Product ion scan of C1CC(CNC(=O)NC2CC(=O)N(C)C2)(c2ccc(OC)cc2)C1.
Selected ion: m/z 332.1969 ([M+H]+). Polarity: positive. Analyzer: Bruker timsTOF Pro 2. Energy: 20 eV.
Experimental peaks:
strong (> 30 %)	98.061 [C5H8NO+]	115.087 [C5H11N2O+]	175.112 [C12H15O+]	235.145 [C13H19N2O2+]	332.197 [C18H26N3O3+]
medium (5–30 %)	121.065 [C8H9O+]	158.093 [C6H12N3O2+]	192.139 [C12H18NO+]
weak (≤ 5 %)	84.082 [C5H10N+]	127.087 [C6H11N2O+]	218.118 [C13H16NO2+]
CCS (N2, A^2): 171.8
